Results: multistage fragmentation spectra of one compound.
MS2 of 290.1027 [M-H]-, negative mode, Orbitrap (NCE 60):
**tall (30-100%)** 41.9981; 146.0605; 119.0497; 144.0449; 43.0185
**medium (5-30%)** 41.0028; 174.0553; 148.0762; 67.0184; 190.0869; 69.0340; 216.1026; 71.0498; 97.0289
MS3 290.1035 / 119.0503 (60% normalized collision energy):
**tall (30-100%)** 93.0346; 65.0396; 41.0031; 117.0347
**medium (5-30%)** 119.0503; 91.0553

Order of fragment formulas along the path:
C15H16NO5-, minus C7H9NO4 gives C8H7O-
FORMULA: C15H17NO5
SMILES: O=C(NC(C(=O)O)c1ccc2c(c1)CCO2)C1CCCO1
NAME: 2-(2,3-dihydro-1-benzofuran-5-yl)-2-{[(2S)-oxolan-2-yl]formamido}acetic acid
